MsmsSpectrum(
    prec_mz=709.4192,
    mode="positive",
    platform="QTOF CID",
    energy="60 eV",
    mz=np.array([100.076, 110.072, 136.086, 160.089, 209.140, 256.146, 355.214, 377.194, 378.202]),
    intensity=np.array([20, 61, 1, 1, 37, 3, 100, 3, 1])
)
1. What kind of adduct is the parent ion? [2M+H]+
2. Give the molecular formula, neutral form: C20H26N4O2
3. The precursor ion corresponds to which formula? C40H53N8O4+
4. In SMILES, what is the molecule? COC1CC(c2nnc3n2CCC3)N(C(=O)Cc2cc(C)ccc2C)C1
